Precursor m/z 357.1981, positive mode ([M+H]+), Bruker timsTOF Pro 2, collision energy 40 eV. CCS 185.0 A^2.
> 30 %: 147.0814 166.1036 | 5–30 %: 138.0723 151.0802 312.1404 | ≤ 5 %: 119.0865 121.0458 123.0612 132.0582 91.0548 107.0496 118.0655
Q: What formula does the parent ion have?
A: C21H26FN2O2+
Q: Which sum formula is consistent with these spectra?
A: C21H25FN2O2
Q: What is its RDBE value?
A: 10
Q: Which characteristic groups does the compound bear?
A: amide; phenol; tertiary amine; benzene ring; aryl fluoride
Q: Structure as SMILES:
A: CN(C)CC(NC(=O)C1CCCc2c(O)cccc21)c1ccc(F)cc1
Q: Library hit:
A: N-[2-(dimethylamino)-1-(4-fluorophenyl)ethyl]-5-hydroxy-1,2,3,4-tetrahydronaphthalene-1-carboxamide
